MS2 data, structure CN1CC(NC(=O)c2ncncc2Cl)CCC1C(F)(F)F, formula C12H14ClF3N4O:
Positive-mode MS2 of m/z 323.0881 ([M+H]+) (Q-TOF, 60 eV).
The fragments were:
BIG PEAKS, 30-100% at m/z 138.0536 [C5H7F3N+], 166.0849 [C7H11F3N+].
MID-SIZE PEAKS, 5-30% at m/z 82.0662 [C5H8N+], 96.0818 [C6H10N+], 97.0892 [C6H11N+], 112.0377 [C3H5F3N+].
SMALL PEAKS, 0-5% at m/z 110.0219 [C3H3F3N+], 116.0882 [C6H11FN+], 126.0723, 151.0612, 164.0694 [C7H9F3N+].
CCS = 164.1
